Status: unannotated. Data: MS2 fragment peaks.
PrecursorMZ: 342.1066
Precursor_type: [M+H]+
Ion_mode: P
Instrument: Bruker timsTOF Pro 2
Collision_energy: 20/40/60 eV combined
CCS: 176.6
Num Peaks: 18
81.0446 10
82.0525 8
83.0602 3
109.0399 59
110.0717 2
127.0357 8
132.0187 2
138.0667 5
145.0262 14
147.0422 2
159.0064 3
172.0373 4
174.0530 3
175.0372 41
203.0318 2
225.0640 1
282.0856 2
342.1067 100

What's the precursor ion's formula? C15H15F3N3O3+
Which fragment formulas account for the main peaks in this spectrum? 175.0372 C8H6F3O+, 145.0262 C7H4F3+, 109.0399 C5H5N2O+, 82.0525 C4H6N2+, 81.0446 C4H5N2+
Which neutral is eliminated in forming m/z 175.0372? C7H9N3O2
Give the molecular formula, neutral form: C15H14F3N3O3
Rings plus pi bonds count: 9
Putative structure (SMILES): COC(=O)C(c1cc(F)c(F)c(F)c1)N(C)C(=O)c1ccnn1C
